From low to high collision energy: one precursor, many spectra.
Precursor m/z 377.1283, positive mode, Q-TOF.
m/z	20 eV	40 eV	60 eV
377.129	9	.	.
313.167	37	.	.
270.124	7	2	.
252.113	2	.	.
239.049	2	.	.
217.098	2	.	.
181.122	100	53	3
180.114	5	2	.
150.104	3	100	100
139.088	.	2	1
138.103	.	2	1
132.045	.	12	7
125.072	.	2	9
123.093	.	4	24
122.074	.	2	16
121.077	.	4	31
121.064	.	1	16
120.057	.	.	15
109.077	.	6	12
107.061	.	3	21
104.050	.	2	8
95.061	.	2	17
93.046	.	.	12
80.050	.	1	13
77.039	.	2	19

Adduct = [M+H]+
Formula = C17H20N4O4S
Smiles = CCn1cc(C2CN(S(=O)(=O)Cc3noc4ccccc34)CCO2)cn1
